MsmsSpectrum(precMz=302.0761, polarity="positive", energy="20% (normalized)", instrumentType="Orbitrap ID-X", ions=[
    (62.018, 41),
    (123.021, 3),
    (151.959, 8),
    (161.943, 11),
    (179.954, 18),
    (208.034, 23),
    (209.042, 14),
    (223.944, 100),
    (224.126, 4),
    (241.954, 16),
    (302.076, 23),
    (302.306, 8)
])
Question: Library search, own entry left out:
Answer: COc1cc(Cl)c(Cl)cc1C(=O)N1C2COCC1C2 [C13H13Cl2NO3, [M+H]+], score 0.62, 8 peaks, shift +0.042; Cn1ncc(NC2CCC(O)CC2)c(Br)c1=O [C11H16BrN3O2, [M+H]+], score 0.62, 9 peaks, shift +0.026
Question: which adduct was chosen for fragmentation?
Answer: [M+H-H2O]+
Question: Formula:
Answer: C15H14FN3O2S
